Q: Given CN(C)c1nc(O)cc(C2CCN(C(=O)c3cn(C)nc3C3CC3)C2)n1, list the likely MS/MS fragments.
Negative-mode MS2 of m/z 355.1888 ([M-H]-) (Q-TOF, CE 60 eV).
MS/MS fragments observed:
133.0400 18
135.0578 7 C7H7N2O-
164.0831 69 C8H10N3O-
176.0819 9
178.0994 100 C9H12N3O-
190.1012 10 C10H12N3O-
205.1082 23
207.1246 37
CCS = 192.7
